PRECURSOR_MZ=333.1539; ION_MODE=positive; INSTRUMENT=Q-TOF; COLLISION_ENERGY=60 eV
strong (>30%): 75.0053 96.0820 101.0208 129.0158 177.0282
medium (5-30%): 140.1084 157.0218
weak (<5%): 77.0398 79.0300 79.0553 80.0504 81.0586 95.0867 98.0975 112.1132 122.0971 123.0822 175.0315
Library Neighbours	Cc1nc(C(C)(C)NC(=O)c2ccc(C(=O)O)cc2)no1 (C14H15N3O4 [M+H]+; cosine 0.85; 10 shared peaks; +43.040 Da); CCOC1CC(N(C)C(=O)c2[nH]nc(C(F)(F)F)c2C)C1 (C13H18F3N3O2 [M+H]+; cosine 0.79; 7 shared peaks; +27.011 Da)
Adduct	[M+H]+
Candidate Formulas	C14H19F3N4O2 (+1.8 ppm), C17H18F2N4O (+5.3 ppm), C8H22ClFN8O3 (-6.4 ppm), C9H17F5N8 (-9.1 ppm), C12H27F2N2O2PS (-9.8 ppm); 52 CHNOPSFCl formulas within 10 ppm
Formula	C14H19F3N4O2
Rdbe	6
Smiles	Cc1c(C(F)(F)F)n[nH]c1C(=O)N1CCCC(CC(N)=O)CC1
